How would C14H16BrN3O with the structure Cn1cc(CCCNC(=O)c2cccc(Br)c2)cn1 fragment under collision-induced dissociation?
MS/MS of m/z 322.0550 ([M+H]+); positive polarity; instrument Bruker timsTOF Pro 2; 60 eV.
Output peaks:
S >30%: 154.950
M 5-30%: 76.032, 95.061, 182.945
W <5%: 75.024, 182.956
